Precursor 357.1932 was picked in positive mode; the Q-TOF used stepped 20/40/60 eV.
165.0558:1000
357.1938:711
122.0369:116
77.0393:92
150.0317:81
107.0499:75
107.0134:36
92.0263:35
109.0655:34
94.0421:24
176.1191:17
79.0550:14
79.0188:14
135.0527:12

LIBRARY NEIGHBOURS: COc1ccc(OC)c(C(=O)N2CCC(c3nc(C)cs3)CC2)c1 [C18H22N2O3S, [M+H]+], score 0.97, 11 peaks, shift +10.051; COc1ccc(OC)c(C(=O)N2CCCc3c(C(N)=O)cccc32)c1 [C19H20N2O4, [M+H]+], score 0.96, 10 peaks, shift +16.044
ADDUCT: [M+H]+
FORMULA: C19H24N4O3
PRECURSOR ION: C19H25N4O3+
GROUPS: amide, methoxy, benzene ring, piperidine
NAME: 1-(2,5-dimethoxybenzoyl)-3-{5H,6H,7H-pyrrolo[2,1-c][1,2,4]triazol-3-yl}piperidine
SMILES: C1Cc2nnc(C3CCCN(C(=O)c4cc(OC)ccc4OC)C3)n2C1
